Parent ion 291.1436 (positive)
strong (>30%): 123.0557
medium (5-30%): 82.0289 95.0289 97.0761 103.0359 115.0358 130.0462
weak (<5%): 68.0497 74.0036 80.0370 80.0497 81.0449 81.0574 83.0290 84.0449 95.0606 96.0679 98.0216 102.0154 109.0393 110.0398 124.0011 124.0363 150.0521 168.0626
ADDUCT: [M+H]+
NEUTRAL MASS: 290.1354
FORMULA: C12H17F3N4O
GROUPS: amide; primary amine; piperidine; pyrazole; trifluoromethyl
SMILES: Cc1cc(C(=O)N2CC(N)CCC2C(F)(F)F)n(C)n1
INSTRUMENT: Bruker timsTOF Pro 2
COLLISION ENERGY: 60 eV
CCS: 162.9
